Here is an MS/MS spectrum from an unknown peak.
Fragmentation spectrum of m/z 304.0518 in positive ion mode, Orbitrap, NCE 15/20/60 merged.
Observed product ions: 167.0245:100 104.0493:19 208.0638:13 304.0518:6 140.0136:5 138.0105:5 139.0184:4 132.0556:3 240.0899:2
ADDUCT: [M+H]+
FORMULA: C11H14ClN3O3S
SMILES: COC(C)CS(=O)(=O)Nc1cc(Cl)cc2cn[nH]c12
